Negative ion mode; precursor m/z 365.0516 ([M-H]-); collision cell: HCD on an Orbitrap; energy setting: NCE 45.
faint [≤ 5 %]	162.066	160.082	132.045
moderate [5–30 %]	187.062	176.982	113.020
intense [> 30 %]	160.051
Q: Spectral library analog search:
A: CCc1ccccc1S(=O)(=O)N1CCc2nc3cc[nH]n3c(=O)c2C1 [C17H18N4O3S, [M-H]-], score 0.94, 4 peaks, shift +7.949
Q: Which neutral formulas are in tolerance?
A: C15H12F2N4O3S (-2.6 ppm), C15H18ClF2O4P (-2.9 ppm), C8H18ClF2N6O2PS (-4.8 ppm), C20H12ClFN2O2 (+4.8 ppm); 79 CHNOPSFCl formulas within 5 ppm
Q: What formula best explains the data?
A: C15H12F2N4O3S
Q: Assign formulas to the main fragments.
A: 113.020 C6H3F2-
Q: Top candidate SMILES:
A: O=c1c2c(nc3cc[nH]n13)CCN(S(=O)(=O)c1cc(F)cc(F)c1)C2
